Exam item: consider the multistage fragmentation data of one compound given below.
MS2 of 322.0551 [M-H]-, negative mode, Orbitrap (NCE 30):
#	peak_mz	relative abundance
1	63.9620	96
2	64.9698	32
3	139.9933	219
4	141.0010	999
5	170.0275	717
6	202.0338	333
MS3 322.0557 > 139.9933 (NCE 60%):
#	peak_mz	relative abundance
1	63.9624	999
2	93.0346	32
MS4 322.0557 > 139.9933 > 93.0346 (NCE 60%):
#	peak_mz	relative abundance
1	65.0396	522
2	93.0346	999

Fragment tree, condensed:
C15H13FNO4S- -(C9H9FNO2)-> C6H4O2S-
FORMULA	C15H14FNO4S
SMILES	CN(Cc1ccc(F)cc1)S(=O)(=O)c1ccc(C(=O)O)cc1
